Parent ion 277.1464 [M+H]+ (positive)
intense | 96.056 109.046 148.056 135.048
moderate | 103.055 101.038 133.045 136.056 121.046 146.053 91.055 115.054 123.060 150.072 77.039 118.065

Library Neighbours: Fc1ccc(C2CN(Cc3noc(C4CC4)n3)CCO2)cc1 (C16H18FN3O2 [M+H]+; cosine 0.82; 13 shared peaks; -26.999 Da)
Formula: C14H17FN4O
Precursor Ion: C14H18FN4O+
Diagnostic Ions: 109.046 = fluorobenzyl
Name: 2-(3-fluorophenyl)-4-[1-(4H-1,2,4-triazol-3-yl)ethyl]morpholine
Smiles: CC(c1nnc[nH]1)N1CCOC(c2cccc(F)c2)C1
Instrument: Bruker timsTOF Pro 2
Collision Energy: 60 eV
Ccs: 165.2
